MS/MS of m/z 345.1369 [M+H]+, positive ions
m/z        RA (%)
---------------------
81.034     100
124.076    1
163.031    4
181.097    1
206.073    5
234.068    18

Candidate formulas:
C15H22FN2O4P (-1.4 ppm), C17H17FN4O3 (+3.4 ppm), C10H20N10S2 (-5.1 ppm), C12H26ClFN4S2 (+7.2 ppm), C14H23F3O4S (+7.9 ppm); 71 CHNOPSFCl formulas within 10 ppm
Chemical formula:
C17H17FN4O3
Structure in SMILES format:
c1(-c2ccc(F)cc2)noc(C(C)NC(=O)N(C)Cc2ccco2)n1
Instrument:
Bruker timsTOF Pro 2
Energy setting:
20 eV
